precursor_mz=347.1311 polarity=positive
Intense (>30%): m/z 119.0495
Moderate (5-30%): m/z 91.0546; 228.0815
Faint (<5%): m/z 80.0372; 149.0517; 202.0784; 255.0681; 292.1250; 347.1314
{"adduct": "[M+H]+", "neutral_mass": "346.1230", "candidate_formulas": "C17H24F2OS2 (+0.5 ppm), C20H15FN4O (+2.4 ppm), C14H17F3N4O3 (-4.2 ppm); 80 CHNOPSFCl formulas within 10 ppm", "formula": "C20H15FN4O", "groups": "amide, benzene ring, imidazole, pyrimidine, aryl fluoride", "smiles": "Cc1ccc(C(=O)Nc2c(-c3ccc(F)cc3)nc3ncccn23)cc1", "name": "N-[2-(4-fluorophenyl)imidazo[1,2-a]pyrimidin-3-yl]-4-methylbenzamide", "instrument": "Bruker timsTOF Pro 2", "collision_energy": "40 eV", "ccs": "184.1"}
